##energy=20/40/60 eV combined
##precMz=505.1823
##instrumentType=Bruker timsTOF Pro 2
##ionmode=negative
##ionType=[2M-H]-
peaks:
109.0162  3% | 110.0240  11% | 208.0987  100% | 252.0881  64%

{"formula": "C12H15NO5", "rdbe": "6", "groups": "carboxylic acid, amide, furan", "smiles": "O=C(O)c1ccc(C(=O)NCC2CCCOC2)o1"}
